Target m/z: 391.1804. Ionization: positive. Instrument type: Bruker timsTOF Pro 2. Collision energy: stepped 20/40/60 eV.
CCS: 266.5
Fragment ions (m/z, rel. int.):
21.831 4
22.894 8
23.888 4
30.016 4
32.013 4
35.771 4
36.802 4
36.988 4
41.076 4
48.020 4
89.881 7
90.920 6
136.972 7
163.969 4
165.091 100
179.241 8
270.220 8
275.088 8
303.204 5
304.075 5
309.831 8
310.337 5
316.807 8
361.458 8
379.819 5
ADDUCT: [M+H]+
FRAGMENTS: 165.091 C10H13O2+
FORMULA: C19H26N4O3S
GROUPS: methoxy, urea, benzene ring, piperazine, thiazole
SMILES: COc1ccc(C(C)NC(=O)N2CCN(c3nc(C)cs3)CC2)c(OC)c1
NAME: N-[1-(2,4-dimethoxyphenyl)ethyl]-4-(4-methyl-1,3-thiazol-2-yl)piperazine-1-carboxamide
